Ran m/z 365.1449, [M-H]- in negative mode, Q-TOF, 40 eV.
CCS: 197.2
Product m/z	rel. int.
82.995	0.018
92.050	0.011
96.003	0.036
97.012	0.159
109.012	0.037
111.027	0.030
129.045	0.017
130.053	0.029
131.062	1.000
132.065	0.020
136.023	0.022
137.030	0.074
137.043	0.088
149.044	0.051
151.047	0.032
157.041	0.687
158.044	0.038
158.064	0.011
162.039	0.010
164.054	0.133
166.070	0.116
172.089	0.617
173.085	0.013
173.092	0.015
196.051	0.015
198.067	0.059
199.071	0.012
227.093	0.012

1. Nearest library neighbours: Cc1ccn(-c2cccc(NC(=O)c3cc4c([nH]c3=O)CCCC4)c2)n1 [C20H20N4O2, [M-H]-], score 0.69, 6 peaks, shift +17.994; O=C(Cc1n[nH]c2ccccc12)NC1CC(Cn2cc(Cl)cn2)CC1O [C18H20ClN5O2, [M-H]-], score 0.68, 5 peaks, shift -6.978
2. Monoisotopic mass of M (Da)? 366.1514
3. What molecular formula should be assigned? C20H22N4OS
4. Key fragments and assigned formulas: 198.067 C11H8N3O-, 172.089 C10H10N3-, 166.070 C9H12NS-, 164.054 C9H10NS-, 149.044 C9H9S-, 137.043 C8H9S-, 137.030 C7H7NS-, 97.012 C5H5S-
5. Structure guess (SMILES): CCC1c2ccsc2CCN1C(=O)Nc1cn(-c2ccccc2)nc1C
